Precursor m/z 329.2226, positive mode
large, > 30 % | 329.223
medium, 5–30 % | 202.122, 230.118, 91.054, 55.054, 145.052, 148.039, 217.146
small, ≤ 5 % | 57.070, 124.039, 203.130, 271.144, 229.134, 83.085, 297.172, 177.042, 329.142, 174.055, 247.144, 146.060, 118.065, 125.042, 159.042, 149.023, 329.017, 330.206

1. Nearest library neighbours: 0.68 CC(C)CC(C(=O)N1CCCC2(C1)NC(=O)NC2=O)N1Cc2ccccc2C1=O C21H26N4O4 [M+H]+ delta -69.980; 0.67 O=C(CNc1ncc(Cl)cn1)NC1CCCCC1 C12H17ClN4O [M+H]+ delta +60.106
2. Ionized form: [M+H]+
3. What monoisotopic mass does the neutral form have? 328.2151
4. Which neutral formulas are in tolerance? C12H30ClFN6O (-0.1 ppm), C20H28N2O2 (+0.7 ppm), C10H26F2N8O2 (+2.0 ppm), C17H29FN2O3 (-2.7 ppm), C10H29FN8OS (-4.8 ppm); 13 CHNOPSFCl formulas within 5 ppm
5. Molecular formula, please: C20H28N2O2
6. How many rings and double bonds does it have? 8
7. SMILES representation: CC(C)(C)C1COC(c2cccc(C3=NC(C(C)(C)C)CO3)c2)=N1
8. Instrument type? Orbitrap ID-X
9. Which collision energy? stepped or merged NCE 20/60
